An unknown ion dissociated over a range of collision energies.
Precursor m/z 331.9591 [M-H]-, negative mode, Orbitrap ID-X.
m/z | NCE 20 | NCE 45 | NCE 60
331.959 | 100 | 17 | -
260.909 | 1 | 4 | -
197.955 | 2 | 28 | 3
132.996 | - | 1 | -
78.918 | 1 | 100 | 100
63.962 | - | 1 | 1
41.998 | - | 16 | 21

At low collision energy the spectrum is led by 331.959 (C11H11BrNO4S-); at high energy, 78.918 (Br-) takes over.
Question: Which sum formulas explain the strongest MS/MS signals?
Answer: 197.955 C7H5BrNO-; 78.918 Br-; 41.998 CNO-
Question: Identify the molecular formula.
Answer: C11H12BrNO4S
Question: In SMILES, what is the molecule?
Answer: O=C(NS(=O)(=O)C1CCOC1)c1ccc(Br)cc1
